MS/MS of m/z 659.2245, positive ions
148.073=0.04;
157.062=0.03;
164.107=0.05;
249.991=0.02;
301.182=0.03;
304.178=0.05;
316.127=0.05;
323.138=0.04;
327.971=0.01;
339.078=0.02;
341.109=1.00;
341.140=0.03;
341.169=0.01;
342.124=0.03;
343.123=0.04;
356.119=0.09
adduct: [2M+Na]+
formula: C17H16F2N2O2
groups: urea, benzene ring
smiles: O=C(NCc1ccc(C(F)F)cc1)NC1COc2ccccc21
name: 1-{[4-(difluoromethyl)phenyl]methyl}-3-(2,3-dihydro-1-benzofuran-3-yl)urea
instrument: Bruker timsTOF Pro 2
collision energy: 60 eV
ccs: 236.2
